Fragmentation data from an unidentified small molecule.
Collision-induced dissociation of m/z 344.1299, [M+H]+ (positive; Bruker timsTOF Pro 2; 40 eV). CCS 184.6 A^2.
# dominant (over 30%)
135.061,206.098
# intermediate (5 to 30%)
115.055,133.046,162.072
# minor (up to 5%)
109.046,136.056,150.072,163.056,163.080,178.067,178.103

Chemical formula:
C19H18FNO4
Can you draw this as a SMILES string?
O=C(NCCOc1ccc2c(c1)OCO2)C1(c2ccc(F)cc2)CC1
